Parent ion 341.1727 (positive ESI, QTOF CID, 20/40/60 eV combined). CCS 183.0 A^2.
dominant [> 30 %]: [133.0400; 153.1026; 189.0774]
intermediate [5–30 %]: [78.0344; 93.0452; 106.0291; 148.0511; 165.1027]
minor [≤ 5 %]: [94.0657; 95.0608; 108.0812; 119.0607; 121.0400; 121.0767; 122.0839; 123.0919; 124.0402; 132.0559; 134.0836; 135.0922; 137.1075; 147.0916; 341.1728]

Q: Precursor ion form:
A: [M+H]+
Q: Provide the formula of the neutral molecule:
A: C17H20N6O2
Q: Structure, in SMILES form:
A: Cc1noc(-c2cccnc2NCC2CCOC2c2cnn(C)c2)n1
